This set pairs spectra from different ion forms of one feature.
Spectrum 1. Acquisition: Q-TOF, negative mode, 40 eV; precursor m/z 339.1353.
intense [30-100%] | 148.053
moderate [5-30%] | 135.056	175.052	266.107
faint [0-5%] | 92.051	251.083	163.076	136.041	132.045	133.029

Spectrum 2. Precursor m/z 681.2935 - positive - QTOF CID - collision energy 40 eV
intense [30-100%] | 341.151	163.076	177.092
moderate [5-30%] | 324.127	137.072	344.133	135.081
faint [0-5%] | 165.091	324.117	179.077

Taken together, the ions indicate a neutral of 340.1426 from 339.1353 as [M-H]-, 340.1431 from 681.2935 as [2M+H]+.
{"formula": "C19H20N2O4", "fragments": "from the [M-H]- precursor, 266.107 C16H14N2O2-, 175.052 C9H7N2O2-, 148.053 C9H8O2-, 135.056 C7H7N2O-, 92.051 C6H6N-", "smiles": "C=CCc1cc(OC)ccc1OCC(=O)Nc1ccc(C(N)=O)cc1"}
